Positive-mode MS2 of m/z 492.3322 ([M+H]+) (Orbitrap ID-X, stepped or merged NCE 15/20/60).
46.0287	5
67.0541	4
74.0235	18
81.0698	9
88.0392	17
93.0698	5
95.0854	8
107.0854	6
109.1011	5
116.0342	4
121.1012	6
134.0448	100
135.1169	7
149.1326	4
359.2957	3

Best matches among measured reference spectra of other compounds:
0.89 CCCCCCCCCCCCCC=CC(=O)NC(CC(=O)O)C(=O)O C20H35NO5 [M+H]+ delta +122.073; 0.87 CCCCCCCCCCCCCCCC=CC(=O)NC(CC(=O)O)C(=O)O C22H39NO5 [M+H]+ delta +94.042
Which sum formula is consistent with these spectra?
C28H45NO6
Which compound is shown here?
alpha-2,3-sialyltransferase-IN-1
Compound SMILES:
CC(CCC(=O)O)C1CCC2C3CCC4CC(OC(=O)C(N)CC(=O)O)CCC4(C)C3CCC12C
